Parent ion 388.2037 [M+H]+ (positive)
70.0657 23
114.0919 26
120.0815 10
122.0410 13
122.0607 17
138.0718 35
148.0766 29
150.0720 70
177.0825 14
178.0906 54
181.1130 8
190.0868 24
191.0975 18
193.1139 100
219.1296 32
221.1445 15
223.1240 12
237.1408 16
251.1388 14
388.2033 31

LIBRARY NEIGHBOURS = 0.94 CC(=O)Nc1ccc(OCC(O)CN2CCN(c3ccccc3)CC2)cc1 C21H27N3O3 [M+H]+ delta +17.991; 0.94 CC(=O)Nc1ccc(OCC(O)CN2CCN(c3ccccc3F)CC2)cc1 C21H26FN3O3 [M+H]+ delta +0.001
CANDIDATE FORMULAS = C21H26FN3O3 (+1.6 ppm), C15H28F3N3O5 (-4.3 ppm), C19H26ClN7 (+6.7 ppm), C12H30ClN7O5 (-8.4 ppm); 72 CHNOPSFCl formulas within 10 ppm
FORMULA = C21H26FN3O3
FRAGMENTS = 219.1296 C13H16FN2+; 193.1139 C11H14FN2+; 178.0906 C10H11FN2+; 150.0720 C9H9FN+; 138.0718 C8H9FN+
SMILES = CC(=O)Nc1ccc(OCC(O)CN2CCN(c3ccc(F)cc3)CC2)cc1
INSTRUMENT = Bruker timsTOF Pro 2
COLLISION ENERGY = 40 eV
CCS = 195.1
